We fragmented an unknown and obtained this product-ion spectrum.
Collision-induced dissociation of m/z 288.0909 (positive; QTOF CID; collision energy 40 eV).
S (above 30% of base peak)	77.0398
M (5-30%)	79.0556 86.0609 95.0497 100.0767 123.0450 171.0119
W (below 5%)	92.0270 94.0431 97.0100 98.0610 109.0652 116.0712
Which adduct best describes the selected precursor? [M+H]+
Molecular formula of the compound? C12H17NO5S
Molecular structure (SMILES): OCC1COCCN1S(=O)(=O)c1ccccc1OC
Compound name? [(3R)-4-(2-methoxybenzenesulfonyl)morpholin-3-yl]methanol
